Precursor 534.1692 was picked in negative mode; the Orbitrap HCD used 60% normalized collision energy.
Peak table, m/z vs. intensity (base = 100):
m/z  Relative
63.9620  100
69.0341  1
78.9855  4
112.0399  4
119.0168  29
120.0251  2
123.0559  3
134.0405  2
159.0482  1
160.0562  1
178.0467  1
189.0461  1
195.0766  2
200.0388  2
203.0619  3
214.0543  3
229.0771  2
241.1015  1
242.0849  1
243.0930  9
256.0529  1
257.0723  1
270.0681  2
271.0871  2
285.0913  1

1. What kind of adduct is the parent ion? [M-H]-
2. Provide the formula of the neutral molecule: C23H29F4N3O5S
3. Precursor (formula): C23H28F4N3O5S-
4. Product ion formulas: 123.0559 C6H7N2O-, 119.0168 C4H7O2S-, 112.0399 C5H6NO2-, 78.9855 CH3O2S-, 63.9620 O2S-
5. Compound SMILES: CCC(NC(=O)C(CS(=O)(=O)CC1CC1)NC(c1ccc(F)cc1)C(F)(F)F)C(=O)C(=O)NC1CC1
